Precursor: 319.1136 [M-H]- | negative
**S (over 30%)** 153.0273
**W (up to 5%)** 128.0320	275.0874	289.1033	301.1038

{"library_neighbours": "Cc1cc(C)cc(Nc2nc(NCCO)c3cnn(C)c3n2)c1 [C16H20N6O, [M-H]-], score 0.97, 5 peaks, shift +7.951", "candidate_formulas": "C13H18F6O2 (-0.7 ppm), C12H19F2N4O2P (-1.5 ppm), C14H14F2N6O (+3.6 ppm), C16H20F4S (-4.1 ppm), C15H23Cl2FN2 (-4.2 ppm); 26 CHNOPSFCl formulas within 5 ppm", "formula": "C14H14F2N6O", "fragments": "275.0874 C12H9F2N6-", "rdbe": "10", "smiles": "Cn1ncc2c(NCCO)nc(Nc3ccc(F)c(F)c3)nc21", "instrument": "Orbitrap ID-X", "collision_energy": "45% (normalized)"}
